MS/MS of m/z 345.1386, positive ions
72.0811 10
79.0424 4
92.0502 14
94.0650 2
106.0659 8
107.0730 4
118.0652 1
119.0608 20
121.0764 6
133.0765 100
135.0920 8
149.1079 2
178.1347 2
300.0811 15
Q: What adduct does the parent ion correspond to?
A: [M+H]+
Q: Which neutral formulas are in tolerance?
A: C9H22ClFN8OS (+1.0 ppm), C17H20N4O2S (+1.8 ppm), C9H25ClN8S2 (-5.5 ppm), C19H21ClN2O2 (+6.3 ppm), C17H25FO2S2 (+9.7 ppm); 72 CHNOPSFCl formulas within 10 ppm
Q: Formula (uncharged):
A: C17H20N4O2S
Q: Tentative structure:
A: CN(C)CCN(Cc1ccccn1)S(=O)(=O)c1ccc(C#N)cc1
Q: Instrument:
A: Bruker timsTOF Pro 2
Q: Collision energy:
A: 40 eV
Q: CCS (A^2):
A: 179.0
